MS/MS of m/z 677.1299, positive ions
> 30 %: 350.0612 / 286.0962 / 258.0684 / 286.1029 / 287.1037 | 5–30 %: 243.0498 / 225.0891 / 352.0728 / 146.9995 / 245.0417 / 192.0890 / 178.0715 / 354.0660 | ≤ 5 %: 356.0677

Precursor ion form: [2M+Na]+
Top-ranked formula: C13H17N3O3S2
Formula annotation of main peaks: 146.9995 C5H4N2NaS+
Moieties: sulfonamide; thiophene
Deduced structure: CC(C)C(c1nc(-c2cccs2)no1)N1CCCS1(=O)=O
Instrument: Bruker timsTOF Pro 2
Which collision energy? 60 eV
CCS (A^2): 237.5
